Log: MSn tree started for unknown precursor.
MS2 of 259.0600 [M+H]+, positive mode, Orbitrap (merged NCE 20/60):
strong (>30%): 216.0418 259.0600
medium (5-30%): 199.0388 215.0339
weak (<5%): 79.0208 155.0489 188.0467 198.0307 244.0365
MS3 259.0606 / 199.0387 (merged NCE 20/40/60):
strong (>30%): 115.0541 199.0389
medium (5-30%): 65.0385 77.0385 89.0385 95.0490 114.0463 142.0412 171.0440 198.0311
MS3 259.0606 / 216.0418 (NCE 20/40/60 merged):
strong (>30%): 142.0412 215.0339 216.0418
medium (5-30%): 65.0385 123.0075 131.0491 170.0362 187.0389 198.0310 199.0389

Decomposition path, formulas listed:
C14H11O5+, minus C2H4O2 gives C12H7O3+
C14H11O5+, minus C2H3O gives C12H8O4+
- Empirical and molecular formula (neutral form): C14H10O5
- Identity: Gentisin
- Give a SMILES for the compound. COc1cc(O)c2c(=O)c3cc(O)ccc3oc2c1
